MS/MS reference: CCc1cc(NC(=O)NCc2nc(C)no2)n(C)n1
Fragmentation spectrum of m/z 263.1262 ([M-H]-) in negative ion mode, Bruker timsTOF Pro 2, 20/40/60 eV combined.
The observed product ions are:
> 30 % | 97.0049,109.0651,124.0878
5–30 % | 122.0719,179.0939,263.1270
≤ 5 % | 71.0256,94.0415,138.0306
Ion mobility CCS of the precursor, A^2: 169.0
